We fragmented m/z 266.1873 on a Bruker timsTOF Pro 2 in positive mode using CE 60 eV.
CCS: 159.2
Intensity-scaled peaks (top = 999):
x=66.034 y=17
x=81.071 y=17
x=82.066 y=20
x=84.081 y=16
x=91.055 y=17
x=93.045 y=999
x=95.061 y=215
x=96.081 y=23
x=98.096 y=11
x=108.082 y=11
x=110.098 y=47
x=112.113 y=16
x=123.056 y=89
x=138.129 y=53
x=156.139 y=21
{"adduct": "[M+H]+", "formula": "C14H23N3O2", "smiles": "COc1nccnc1CN1CCC(O)CC(C)(C)C1"}
